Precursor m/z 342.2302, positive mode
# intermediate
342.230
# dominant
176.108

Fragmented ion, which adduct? [M+H]+. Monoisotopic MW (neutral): 341.2216. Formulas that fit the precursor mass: C18H32ClN3O (-1.4 ppm), C19H27N5O (+4.0 ppm), C19H35NS2 (+5.4 ppm), C13H32FN5O2S (-9.2 ppm); 17 CHNOPSFCl formulas within 10 ppm. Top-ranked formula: C19H27N5O. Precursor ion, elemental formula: C19H28N5O+. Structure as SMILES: CCc1nc2n(n1)CC(NCc1ccccc1N1CCOCC1)CC2. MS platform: Bruker timsTOF Pro 2. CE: 20 eV. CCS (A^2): 177.8.
